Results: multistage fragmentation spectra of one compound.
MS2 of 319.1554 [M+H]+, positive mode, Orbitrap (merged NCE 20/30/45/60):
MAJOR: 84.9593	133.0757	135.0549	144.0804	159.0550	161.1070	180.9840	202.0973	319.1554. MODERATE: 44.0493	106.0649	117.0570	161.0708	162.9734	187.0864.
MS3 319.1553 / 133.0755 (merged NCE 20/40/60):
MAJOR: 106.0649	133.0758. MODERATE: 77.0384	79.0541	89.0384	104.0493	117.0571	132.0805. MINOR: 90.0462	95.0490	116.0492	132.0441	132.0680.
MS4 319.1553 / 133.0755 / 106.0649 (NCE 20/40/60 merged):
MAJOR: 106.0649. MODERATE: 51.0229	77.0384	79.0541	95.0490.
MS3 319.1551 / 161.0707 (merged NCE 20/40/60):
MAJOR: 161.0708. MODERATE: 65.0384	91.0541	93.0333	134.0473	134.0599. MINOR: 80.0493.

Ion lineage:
C19H19N4O+, minus C11H10N2O gives C8H9N2+, minus CHN gives C7H8N+
C19H19N4O+, minus C10H10N2 gives C9H9N2O+
1. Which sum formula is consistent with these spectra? C19H18N4O
2. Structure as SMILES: O=C(NCCn1ccc2ccccc21)Nc1c[nH]c2ccccc12
